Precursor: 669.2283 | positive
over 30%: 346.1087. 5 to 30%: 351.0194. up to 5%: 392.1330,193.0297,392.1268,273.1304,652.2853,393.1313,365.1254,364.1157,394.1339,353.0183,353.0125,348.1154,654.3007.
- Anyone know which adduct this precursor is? [2M+Na]+
- What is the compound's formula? C14H15F2N5O2
- Molecular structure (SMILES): CC(C)c1nnnn1CC(=O)N1CCOc2c(F)ccc(F)c21
- Which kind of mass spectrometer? Bruker timsTOF Pro 2
- Energy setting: 20 eV
- Collision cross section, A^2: 241.8
